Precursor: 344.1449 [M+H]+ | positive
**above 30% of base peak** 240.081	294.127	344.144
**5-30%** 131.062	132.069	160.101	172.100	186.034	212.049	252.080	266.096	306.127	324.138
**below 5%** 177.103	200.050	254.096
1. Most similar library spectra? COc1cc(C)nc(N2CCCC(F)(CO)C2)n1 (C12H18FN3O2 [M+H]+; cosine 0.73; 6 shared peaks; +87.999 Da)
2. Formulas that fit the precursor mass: C13H16F3N7O (+2.3 ppm), C15H22FN3O3S (+3.0 ppm), C13H19F2N7S (-4.2 ppm), C18H18F5N (+4.9 ppm); 58 CHNOPSFCl formulas within 10 ppm
3. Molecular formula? C15H22FN3O3S
4. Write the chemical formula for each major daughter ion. 324.138 C15H22N3O3S+; 306.127 C15H20N3O2S+; 294.127 C14H20N3O2S+; 252.080 C11H14N3O2S+
5. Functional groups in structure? alcohol; sulfonamide; pyridine; piperidine
6. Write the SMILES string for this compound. C1CC1CNS(=O)(=O)c1ccc(N2CCCC(F)(CO)C2)nc1
7. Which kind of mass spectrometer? Bruker timsTOF Pro 2
8. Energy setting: stepped 20/40/60 eV
9. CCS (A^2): 183.7
